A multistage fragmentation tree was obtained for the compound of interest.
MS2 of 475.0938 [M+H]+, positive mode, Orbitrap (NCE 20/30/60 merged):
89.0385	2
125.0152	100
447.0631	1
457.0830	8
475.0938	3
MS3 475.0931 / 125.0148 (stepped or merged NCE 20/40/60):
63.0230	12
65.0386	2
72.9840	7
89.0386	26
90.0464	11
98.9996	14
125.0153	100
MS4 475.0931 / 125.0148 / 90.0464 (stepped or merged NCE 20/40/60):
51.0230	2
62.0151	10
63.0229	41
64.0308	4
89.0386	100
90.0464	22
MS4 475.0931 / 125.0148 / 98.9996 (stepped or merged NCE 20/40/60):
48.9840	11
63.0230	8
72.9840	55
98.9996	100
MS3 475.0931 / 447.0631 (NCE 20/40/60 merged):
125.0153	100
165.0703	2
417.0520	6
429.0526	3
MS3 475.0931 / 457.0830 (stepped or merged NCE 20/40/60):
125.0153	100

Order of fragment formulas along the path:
C22H21Cl2N4O4+, minus C15H15ClN4O4 gives C7H6Cl+, minus Cl gives C7H6+
C22H21Cl2N4O4+, minus C15H15ClN4O4 gives C7H6Cl+, minus C2H2 gives C5H4Cl+
C22H21Cl2N4O4+, minus C2H4 gives C20H17Cl2N4O4+
C22H21Cl2N4O4+, minus H2O gives C22H19Cl2N4O3+
1. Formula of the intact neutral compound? C22H20Cl2N4O4
2. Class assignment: Imidazopyrimidines / Purines and purine derivatives
3. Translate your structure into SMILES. Cn1c(=O)n(CCCO)c(=O)c2c1nc(Oc1cccc(Cl)c1)n2Cc1ccc(Cl)cc1
